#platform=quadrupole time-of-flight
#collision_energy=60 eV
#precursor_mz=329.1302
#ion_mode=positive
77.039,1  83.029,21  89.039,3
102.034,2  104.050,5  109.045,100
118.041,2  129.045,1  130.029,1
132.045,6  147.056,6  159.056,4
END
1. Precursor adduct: [M+H]+
2. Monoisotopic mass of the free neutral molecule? 328.1223
3. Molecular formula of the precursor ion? C18H18FN2O3+
4. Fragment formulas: 159.056 C9H7N2O+, 109.045 C7H6F+
5. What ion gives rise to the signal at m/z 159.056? C9H7N2O+
6. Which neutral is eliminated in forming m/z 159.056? C9H11FO2
7. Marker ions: 109.045 = fluorobenzyl
8. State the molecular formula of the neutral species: C18H17FN2O3
9. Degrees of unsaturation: 11
10. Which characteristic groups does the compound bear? alcohol; benzene ring; aryl fluoride
11. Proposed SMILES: c12ccccc1c(=O)n(CC(O)COCc1ccccc1F)nc2
12. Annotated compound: 2-{3-[(2-fluorophenyl)methoxy]-2-hydroxypropyl}-1,2-dihydrophthalazin-1-one
